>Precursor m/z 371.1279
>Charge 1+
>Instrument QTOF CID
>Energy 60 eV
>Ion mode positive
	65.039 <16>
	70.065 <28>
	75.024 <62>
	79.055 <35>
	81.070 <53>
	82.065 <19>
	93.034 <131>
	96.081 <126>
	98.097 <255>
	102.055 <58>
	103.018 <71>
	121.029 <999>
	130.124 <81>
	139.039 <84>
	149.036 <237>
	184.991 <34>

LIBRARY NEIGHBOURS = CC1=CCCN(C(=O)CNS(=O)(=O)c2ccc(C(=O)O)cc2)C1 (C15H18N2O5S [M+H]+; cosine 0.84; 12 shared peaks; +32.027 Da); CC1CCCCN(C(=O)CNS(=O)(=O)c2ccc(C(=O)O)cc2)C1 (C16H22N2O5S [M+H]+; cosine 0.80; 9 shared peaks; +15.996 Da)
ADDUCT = [M+H]+
FORMULA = C16H22N2O6S
FRAGMENTS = 130.124 C7H16NO+; 121.029 C7H5O2+; 98.097 C6H12N+; 96.081 C6H10N+; 93.034 C6H5O+
SMILES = COCC1CCCN(C(=O)CNS(=O)(=O)c2ccc(C(=O)O)cc2)C1
